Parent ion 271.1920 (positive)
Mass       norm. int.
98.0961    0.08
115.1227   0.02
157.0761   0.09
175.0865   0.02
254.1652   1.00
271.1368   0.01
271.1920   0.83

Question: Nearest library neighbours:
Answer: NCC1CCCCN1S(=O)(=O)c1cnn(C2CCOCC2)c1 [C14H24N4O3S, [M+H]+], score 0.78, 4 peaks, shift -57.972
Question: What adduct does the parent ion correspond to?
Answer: [M+H]+
Question: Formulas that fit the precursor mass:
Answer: C16H22N4 (+1.0 ppm), C13H23FN4O (-3.2 ppm)
Question: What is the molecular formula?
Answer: C16H22N4
Question: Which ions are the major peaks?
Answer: 254.1652 C16H20N3+, 157.0761 C10H9N2+, 98.0961 C6H12N+
Question: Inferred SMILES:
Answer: CC1CC(N)CCN1Cc1cc(-c2ccccc2)n[nH]1
Question: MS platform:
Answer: Orbitrap ID-X
Question: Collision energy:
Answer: 20% (normalized)
